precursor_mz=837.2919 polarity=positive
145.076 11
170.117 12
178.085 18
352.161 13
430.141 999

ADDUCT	[2M+Na]+
NEUTRAL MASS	407.1515
FORMULA	C19H25N3O5S
SMILES	CCOC(=O)C1CCCCN1C(=O)Cn1c(CS(C)(=O)=O)nc2ccccc21
INSTRUMENT	Bruker timsTOF Pro 2
COLLISION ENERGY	stepped 20/40/60 eV
CCS	268.4
